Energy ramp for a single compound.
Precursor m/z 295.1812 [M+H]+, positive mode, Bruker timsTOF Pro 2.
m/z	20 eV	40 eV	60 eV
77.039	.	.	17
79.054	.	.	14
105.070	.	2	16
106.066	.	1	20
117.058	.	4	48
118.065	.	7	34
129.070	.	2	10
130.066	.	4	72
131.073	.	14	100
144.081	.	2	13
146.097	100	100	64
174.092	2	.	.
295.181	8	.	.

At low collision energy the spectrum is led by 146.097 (C10H12N+); at high energy, 131.073 (C9H9N+) takes over.
FRAGMENTS	146.097 C10H12N+, 144.081 C10H10N+, 131.073 C9H9N+, 130.066 C9H8N+, 129.070 C10H9+, 118.065 C8H8N+, 117.058 C8H7N+, 106.066 C7H8N+
FORMULA	C19H22N2O
SMILES	CCc1ccc(NC(=O)C2CC(C)Nc3ccccc32)cc1
